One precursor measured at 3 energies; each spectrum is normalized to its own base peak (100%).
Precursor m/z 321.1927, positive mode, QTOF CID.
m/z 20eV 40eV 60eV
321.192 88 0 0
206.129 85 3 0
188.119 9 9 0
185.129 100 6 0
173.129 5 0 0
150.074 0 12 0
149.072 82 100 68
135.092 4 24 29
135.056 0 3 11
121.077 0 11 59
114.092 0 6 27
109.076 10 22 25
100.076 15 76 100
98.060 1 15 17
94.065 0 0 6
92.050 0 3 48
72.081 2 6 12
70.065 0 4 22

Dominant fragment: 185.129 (C9H17N2O2+) at low energy, 100.076 (C5H10NO+) at high energy.
1. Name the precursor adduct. [M+H]+
2. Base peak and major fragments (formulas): 206.129 C11H16N3O+, 185.129 C9H17N2O2+, 149.072 C8H9N2O+, 135.092 C8H11N2+, 135.056 C7H7N2O+, 121.077 C7H9N2+, 114.092 C6H12NO+, 109.076 C6H9N2+
3. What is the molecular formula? C16H24N4O3
4. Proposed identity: 2-{methyl[1-(morpholin-4-yl)-1-oxopropan-2-yl]amino}-N-(6-methylpyridin-2-yl)acetamide
5. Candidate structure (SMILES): Cc1cccc(NC(=O)CN(C)C(C)C(=O)N2CCOCC2)n1
